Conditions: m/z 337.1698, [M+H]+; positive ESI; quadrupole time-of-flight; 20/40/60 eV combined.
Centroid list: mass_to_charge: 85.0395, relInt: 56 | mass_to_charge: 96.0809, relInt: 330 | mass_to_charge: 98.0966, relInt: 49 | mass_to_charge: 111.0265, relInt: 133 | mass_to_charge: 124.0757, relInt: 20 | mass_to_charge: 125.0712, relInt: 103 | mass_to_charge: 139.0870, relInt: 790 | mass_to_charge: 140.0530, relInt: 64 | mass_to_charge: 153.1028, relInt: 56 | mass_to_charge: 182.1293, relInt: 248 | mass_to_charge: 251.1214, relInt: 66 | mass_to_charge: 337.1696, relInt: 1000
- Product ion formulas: 182.1293 C9H16N3O+; 139.0870 C7H11N2O+; 125.0712 C6H9N2O+; 111.0265 C6H7S+; 96.0809 C6H10N+
- Lost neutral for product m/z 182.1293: C7H9NOS
- So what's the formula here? C16H24N4O2S
- What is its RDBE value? 7
- functional_groups: amide, tertiary amine, urea, piperidine, thiophene
- Can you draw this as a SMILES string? O=C(CN1CCC(N2CCNC2=O)CC1)NCCc1ccsc1
